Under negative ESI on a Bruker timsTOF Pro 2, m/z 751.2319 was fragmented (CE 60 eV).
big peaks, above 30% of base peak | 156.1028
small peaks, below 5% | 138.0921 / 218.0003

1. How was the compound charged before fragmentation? [2M-H]-
2. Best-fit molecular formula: C19H21ClN2O4
3. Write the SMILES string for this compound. C(=O)(Cc1coc(-c2ccc(Cl)cc2)n1)N1CCCCC1CCC(=O)O
